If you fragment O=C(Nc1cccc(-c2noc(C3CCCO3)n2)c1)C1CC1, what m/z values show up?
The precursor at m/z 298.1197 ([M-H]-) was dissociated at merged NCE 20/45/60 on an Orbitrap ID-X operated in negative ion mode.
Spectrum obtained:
TALL (over 30%) at m/z 139.0507 [C6H7N2O2-],158.0353 [C8H4N3O-],200.0821 [C11H10N3O-],298.1190 [C16H16N3O3-].
MEDIUM (5 to 30%) at m/z 132.0561 [C7H6N3-].
SHORT (up to 5%) at m/z 131.0486 [C7H5N3-],198.0665 [C11H8N3O-],199.0744 [C11H9N3O-].
